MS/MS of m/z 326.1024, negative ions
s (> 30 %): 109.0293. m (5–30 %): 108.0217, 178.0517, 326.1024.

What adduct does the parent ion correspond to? [M-H]-. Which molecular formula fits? C18H17NO5. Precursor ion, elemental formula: C18H16NO5-. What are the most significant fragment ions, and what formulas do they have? 178.0517 C9H8NO3-, 109.0293 C6H5O2-, 108.0217 C6H4O2-. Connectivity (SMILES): O=C(NCC1COc2ccccc2O1)C1COc2ccccc2O1. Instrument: Orbitrap ID-X, MSn scans merged into one pseudo-MS2. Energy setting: merged NCE 20/30/40/60.
